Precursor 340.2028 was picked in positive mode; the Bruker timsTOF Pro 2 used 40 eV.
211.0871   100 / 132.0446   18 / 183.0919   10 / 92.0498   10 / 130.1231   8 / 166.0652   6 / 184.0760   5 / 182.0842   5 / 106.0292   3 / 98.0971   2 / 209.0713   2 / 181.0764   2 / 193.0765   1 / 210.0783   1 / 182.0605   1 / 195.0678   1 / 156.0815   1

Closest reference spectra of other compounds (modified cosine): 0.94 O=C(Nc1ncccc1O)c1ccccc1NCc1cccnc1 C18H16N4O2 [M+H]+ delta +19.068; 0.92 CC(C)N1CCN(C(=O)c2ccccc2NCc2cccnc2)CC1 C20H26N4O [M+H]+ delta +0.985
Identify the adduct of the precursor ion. [M+H]+
Formula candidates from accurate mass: C20H25N3O2 (+2.5 ppm), C10H26FN9OS (-2.9 ppm), C15H23F2N7 (-8.2 ppm), C17H26F5N (-8.9 ppm), C14H30ClN3O4 (+9.0 ppm); 29 CHNOPSFCl formulas within 10 ppm
Neutral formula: C20H25N3O2
What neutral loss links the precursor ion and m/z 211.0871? C7H15NO
What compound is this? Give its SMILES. c1ccncc1CNc1ccccc1C(=O)N1CCCC(COC)C1
